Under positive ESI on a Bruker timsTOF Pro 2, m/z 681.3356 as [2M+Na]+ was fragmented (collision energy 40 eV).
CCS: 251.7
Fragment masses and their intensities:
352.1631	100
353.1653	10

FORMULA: C18H23N3O3
